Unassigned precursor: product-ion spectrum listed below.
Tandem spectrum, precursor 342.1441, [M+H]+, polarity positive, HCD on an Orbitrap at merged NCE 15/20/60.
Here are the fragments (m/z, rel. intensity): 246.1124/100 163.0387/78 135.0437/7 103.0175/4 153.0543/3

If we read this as [M+H]+, the neutral should be 342.1441 - 1.0073 = 341.1368 Da.
28 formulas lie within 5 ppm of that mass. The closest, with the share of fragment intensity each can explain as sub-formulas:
C13H20ClN7O2 +0.4 ppm, 100%
C12H20N7O3P +0.9 ppm, 100%
C18H19N3O4 -2.1 ppm, 100%
C11H16FN9O3 +2.4 ppm, 100%
C11H19N9O2S -4.2 ppm, 98%
Result: C18H19N3O4 (-2.1 ppm, RDBE 11). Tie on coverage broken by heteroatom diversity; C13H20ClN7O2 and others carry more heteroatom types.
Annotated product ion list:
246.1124 C14H16NO3+, loss of C4H4N2O
163.0387 C9H7O3+, loss of C9H13N3O
135.0437 C8H7O2+, loss of C10H13N3O2
103.0175 C7H3O+, loss of C11H17N3O3
These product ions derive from c1cc(C(=O)OC)ccc1C(=O)N1CCCC(Oc2ncccn2)C1, molecular formula C18H19N3O4.
